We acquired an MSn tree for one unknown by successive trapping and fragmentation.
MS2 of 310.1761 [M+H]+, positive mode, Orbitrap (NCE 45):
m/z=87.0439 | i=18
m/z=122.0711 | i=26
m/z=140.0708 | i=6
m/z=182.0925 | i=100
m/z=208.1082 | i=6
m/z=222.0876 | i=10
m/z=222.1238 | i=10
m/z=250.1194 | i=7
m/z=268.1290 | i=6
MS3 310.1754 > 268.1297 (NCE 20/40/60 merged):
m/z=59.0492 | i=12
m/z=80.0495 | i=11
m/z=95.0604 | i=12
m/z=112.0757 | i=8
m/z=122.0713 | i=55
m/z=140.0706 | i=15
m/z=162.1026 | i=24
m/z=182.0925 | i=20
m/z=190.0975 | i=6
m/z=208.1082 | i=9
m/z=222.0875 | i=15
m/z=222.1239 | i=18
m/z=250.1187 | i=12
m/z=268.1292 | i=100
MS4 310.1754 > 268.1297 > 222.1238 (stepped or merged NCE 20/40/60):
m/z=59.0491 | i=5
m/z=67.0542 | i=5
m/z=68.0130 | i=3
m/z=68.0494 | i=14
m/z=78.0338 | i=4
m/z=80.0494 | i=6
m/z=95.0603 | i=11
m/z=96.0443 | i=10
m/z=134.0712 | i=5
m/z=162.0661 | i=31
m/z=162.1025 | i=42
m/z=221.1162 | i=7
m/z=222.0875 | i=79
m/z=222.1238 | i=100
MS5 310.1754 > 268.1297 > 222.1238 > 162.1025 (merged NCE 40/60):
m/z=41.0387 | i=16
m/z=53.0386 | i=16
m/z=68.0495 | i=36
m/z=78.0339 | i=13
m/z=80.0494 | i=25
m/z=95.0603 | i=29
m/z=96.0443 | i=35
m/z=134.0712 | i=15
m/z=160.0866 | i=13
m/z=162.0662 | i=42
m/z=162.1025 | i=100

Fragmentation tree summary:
C15H24N3O4+ -(C3H6)-> C12H18N3O4+ -(CH2O2)-> C11H16N3O2+ -(C2H4O2)-> C9H12N3+
FORMULA	C15H23N3O4
SMILES	COC(=O)C1CCn2c(nnc2C2(OC(C)C)CCOC2)C1
